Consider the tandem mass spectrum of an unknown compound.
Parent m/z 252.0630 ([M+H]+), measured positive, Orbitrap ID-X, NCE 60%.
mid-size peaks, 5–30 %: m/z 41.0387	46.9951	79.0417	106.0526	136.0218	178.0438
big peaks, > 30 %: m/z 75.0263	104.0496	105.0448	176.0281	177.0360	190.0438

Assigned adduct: [M+H]+. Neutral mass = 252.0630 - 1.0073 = 251.0557 Da.
The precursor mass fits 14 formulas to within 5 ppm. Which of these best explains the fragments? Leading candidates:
C5H12F3N3O3S +2.3 ppm, 77%
C11H13N3S2 +2.5 ppm, 100%
C10H15ClFNOS +4.1 ppm, 79%
C9H15FNO2PS +4.8 ppm, 43%
Going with C11H13N3S2 here - most fragments fit it, +2.5 ppm off, RDBE 7.
Candidate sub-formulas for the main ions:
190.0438 C9H8N3S+, loss of C2H6S
178.0438 C8H8N3S+, loss of C3H6S
177.0360 C8H7N3S+, loss of C3H7S
176.0281 C8H6N3S+, loss of C3H8S
79.0417 C5H5N+, loss of C6H9N2S2
75.0263 C3H7S+, loss of C8H7N3S
46.9951 CH3S+, loss of C10H11N3S
Which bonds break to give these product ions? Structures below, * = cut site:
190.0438 *CNc1nc(-c2cccnc2)cs1
178.0438 *Nc1nc(-c2cccnc2)cs1
177.0360 *Nc1nc(-c2cccnc2)cs1
176.0281 *Nc1nc(-c2cccnc2)cs1
The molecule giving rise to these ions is CSCCNc1nc(-c2cccnc2)cs1 (C11H13N3S2).
